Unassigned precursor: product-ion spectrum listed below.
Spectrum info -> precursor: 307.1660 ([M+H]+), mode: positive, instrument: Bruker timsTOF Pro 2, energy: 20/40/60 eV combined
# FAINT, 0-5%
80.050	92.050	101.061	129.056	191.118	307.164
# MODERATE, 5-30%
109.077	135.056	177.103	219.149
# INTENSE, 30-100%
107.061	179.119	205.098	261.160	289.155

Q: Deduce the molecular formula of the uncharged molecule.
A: C16H22N2O4
Q: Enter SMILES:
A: CC(C)C(=O)Nc1ccc(NC(=O)CC(C)(C)C(=O)O)cc1
